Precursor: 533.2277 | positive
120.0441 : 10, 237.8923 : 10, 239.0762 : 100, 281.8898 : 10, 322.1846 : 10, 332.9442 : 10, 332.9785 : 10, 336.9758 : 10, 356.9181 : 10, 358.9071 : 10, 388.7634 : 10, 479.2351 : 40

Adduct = [2M+H]+
Formula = C13H18N2O2S
Rdbe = 6
Groups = alcohol, urea, thiophene
Smiles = O=C(Nc1cccs1)NC1C2CCC(C2)C1CO
Name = 3-[3-(hydroxymethyl)bicyclo[2.2.1]heptan-2-yl]-1-(thiophen-2-yl)urea
Instrument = Bruker timsTOF Pro 2
Collision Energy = 40 eV
